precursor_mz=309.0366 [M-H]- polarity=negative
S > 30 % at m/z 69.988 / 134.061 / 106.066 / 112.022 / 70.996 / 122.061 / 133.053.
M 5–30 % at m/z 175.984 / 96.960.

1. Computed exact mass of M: 310.0446
2. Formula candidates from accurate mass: C10H10ClF3N4O2 (-1.8 ppm), C13H14N2O3S2 (-2.3 ppm), C12H9F2N4O2P (+2.4 ppm), C6H11F4N4O4P (-4.9 ppm); 43 CHNOPSFCl formulas within 5 ppm
3. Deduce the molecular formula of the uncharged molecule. C13H14N2O3S2
4. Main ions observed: 134.061 C8H8NO-, 133.053 C8H7NO-, 122.061 C7H8NO-, 112.022 C5H6NS-, 106.066 C7H8N-
5. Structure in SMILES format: Cc1nc(C)c(S(=O)(=O)Nc2ccc3c(c2)COC3)s1
6. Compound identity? N-(1,3-dihydro-2-benzofuran-5-yl)-2,4-dimethyl-1,3-thiazole-5-sulfonamide
7. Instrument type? Orbitrap ID-X
8. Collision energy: NCE 60
